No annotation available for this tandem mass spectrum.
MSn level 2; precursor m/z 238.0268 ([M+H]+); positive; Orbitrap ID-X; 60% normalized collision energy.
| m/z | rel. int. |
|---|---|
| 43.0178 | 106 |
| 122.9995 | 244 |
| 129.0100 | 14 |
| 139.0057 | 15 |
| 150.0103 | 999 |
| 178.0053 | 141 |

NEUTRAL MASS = 237.0193
PRECURSOR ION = C11H9ClNO3+
FRAGMENTS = 178.0053 C9H5ClNO+; 150.0103 C8H5ClN+
FORMULA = C11H8ClNO3
RDBE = 8
GROUPS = carboxylic acid, benzene ring, aryl chloride
SMILES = Cc1oc(-c2ccc(Cl)cc2)nc1C(=O)O
